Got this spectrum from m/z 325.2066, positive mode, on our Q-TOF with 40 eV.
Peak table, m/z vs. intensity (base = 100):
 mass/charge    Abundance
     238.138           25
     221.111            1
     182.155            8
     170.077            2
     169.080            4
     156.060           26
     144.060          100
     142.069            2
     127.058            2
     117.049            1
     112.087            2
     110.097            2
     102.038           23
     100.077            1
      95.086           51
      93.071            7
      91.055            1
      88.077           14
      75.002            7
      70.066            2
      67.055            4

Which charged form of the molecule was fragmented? [M+H]+. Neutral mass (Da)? 324.1984. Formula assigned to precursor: C16H29N4OS+. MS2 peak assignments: 238.138 C12H20N3S+, 182.155 C11H20NO+, 156.060 C6H10N3S+, 144.060 C5H10N3S+, 95.086 C7H11+, 93.071 C7H9+, 88.077 C4H10NO+, 67.055 C5H7+. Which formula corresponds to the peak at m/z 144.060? C5H10N3S+. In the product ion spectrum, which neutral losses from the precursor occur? C4H9NO (morpholine) to 238.138. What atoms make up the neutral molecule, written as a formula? C16H28N4OS. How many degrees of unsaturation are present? 5. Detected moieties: tertiary amine, aniline nitrogen, morpholine. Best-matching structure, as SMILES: CC(C)c1nsc(NCC2(N3CCOCC3)CCCCC2)n1.
